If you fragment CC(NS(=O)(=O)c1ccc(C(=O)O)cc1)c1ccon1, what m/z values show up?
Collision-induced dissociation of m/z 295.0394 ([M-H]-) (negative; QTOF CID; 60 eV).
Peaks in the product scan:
(68.013,300) = C3H2NO-
(76.031,999) = C6H4-
(92.026,36) = C6H4O-
(93.034,21) = C6H5O-
(102.035,21)
(105.995,26)
(116.050,47)
(126.036,24)
(139.993,355) = C6H4O2S-
(155.005,106) = C6H5NO2S-
(156.994,29)
CCS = 175.2
